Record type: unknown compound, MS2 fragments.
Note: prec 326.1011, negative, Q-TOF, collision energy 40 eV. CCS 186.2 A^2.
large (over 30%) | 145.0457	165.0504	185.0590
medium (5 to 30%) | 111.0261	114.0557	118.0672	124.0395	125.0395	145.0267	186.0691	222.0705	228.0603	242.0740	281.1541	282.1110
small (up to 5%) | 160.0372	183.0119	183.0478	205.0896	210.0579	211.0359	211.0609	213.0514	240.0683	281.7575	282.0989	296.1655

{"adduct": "[M-H]-", "formula": "C16H16F3NO3", "smiles": "C1CC(C(=O)O)CN1C(=O)C1CC1c1ccc(C(F)(F)F)cc1"}
